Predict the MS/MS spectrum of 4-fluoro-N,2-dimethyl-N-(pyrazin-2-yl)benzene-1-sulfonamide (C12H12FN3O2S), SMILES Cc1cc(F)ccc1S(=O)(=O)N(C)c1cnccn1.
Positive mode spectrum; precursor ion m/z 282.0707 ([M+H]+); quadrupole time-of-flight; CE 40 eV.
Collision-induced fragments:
+++ 30-100%: 80.0369 [C4H4N2+] 109.0639
++ 5-30%: 108.0563
Collision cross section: 160.1
